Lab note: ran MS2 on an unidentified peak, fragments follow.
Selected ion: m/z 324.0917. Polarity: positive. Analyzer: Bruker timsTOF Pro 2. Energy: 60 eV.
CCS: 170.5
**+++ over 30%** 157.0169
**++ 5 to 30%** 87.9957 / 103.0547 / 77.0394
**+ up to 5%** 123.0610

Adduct [M+H]+ -> M = 324.0917 - 1.0073 = 323.0844 Da
66 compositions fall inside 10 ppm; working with C15H15ClFN3O2 (+2.3 ppm; RDBE 9).
Here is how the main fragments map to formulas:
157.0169 C6H6ClN2O+, loss of C9H10FNO
103.0547 C8H7+, loss of C7H9ClFN3O2
Structural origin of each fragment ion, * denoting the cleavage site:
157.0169 *C(=O)c1nn(C)c(C)c1Cl
Identified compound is 4-chloro-N-(6-fluoro-3,4-dihydro-2H-1-benzopyran-3-yl)-1,5-dimethyl-1H-pyrazole-3-carboxamide; C15H15ClFN3O2; C(=O)(NC1COc2ccc(F)cc2C1)c1nn(C)c(C)c1Cl
Isomers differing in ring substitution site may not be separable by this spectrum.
